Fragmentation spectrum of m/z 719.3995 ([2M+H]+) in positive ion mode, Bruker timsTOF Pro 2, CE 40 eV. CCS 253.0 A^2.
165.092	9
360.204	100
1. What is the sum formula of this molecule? C18H25N5O3
2. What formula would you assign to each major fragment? 360.204 C18H26N5O3+, 165.092 C10H13O2+
3. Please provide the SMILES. COc1cc(C)c(CN(C)C(=O)C2Cn3c(C)nnc3CN2)cc1OC
4. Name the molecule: N-[(4,5-dimethoxy-2-methylphenyl)methyl]-N,3-dimethyl-5H,6H,7H,8H-[1,2,4]triazolo[4,3-a]pyrazine-6-carboxamide
